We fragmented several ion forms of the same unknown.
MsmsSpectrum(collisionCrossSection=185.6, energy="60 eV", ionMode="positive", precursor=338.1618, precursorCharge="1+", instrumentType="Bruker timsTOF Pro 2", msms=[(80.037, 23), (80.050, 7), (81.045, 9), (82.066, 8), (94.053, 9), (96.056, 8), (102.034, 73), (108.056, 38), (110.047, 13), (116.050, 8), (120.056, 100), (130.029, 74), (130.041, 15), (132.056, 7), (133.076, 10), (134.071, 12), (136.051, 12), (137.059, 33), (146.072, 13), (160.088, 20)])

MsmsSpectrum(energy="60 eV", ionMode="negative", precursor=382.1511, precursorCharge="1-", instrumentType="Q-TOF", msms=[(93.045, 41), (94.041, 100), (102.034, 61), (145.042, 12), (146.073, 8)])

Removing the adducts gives 337.1545 from 338.1618 as [M+H]+, 337.1529 from 382.1511 as [M+HCOO]-.
Molecular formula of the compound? C18H19N5O2. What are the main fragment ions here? from the [M+H]+ precursor, 130.029 C8H4NO+, 120.056 C6H6N3+, 108.056 C5H6N3+, 102.034 C7H4N+, 80.037 C4H4N2+. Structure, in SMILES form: COC1CC(CNC(=O)c2cccc(C#N)c2)N(c2ccncn2)C1.
